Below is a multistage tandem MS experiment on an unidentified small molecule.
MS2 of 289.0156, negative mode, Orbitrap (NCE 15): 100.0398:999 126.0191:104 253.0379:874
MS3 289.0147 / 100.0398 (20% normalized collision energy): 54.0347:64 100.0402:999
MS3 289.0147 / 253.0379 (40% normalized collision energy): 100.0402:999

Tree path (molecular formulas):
C11H11Cl2N2O3-, minus C7H5Cl2NO gives C4H6NO2-
C11H11Cl2N2O3-, minus ClH gives C11H10ClN2O3-
- Which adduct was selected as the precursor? [M+Cl]-
- What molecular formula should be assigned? C11H11ClN2O3
- Annotation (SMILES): O=C(Nc1ccc(Cl)cc1)NC1(C(=O)O)CC1
